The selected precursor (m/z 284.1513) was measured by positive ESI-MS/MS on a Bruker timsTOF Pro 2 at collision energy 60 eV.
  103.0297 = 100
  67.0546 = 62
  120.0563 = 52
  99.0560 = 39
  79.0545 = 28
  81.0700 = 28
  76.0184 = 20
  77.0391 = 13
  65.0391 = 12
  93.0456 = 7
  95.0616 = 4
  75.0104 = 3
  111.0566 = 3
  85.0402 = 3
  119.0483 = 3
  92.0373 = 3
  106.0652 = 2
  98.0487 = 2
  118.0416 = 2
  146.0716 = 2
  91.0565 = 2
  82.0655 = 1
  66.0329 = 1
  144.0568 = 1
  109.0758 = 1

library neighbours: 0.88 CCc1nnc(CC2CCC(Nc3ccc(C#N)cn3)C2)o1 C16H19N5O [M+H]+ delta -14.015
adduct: [M+H]+
formula: C15H17N5O
fragments: 120.0563 C6H6N3+, 103.0297 C6H3N2+, 67.0546 C5H7+
rdbe: 10
smiles: c1(CC2CCC(Nc3ccc(C#N)cn3)C2)nnc(C)o1
